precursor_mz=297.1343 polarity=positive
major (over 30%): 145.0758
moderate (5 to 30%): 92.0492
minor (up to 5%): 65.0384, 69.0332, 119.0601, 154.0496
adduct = [M+H]+
neutral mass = 296.1273
candidate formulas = C16H16N4O2 (-1.0 ppm), C8H18ClFN8O (-2.0 ppm), C13H25FO2S2 (-3.3 ppm), C10H22Cl2N6 (-4.3 ppm), C13H17FN4O3 (-4.9 ppm); 17 CHNOPSFCl formulas within 5 ppm
formula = C16H16N4O2
fragments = 145.0758 C9H9N2+, 119.0601 C7H7N2+, 92.0492 C6H6N+
rdbe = 11
groups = amide, benzene ring, imidazole
smiles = CC(NC(=O)c1cc(C2CC2)on1)c1nc2ccccc2[nH]1
instrument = Orbitrap ID-X
collision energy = NCE 60
